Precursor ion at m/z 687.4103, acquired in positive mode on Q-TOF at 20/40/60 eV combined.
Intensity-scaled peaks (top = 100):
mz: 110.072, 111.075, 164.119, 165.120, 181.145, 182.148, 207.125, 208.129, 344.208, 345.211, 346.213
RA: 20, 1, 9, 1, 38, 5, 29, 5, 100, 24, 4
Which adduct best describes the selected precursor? [2M+H]+. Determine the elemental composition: C18H25N5O2. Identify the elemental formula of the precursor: C36H51N10O4+. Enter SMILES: CC(C)C(NC(=O)NCCOc1ccccc1)c1nnc2n1CCC2.
